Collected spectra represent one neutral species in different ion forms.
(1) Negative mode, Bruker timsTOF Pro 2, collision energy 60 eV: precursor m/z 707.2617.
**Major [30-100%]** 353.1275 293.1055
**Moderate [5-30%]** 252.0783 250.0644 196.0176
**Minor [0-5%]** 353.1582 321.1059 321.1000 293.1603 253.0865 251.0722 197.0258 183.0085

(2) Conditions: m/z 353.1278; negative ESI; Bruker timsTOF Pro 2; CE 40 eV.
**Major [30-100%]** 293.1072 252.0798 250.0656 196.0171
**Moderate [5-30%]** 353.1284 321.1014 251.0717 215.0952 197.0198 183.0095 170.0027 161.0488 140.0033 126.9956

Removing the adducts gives 354.1345 from 707.2617 as [2M-H]-; 354.1351 from 353.1278 as [M-H]-.
FORMULA: C17H23ClN2O4
FRAGMENTS: from the [2M-H]- precursor, 353.1275 C17H22ClN2O4-; 293.1055 C15H18ClN2O2-; 250.0644 C13H13ClNO2-; 196.0176 C9H7ClNO2-
SMILES: COc1cc(Cl)ccc1C(=O)N1CCCC(N(C)CC(=O)O)CC1
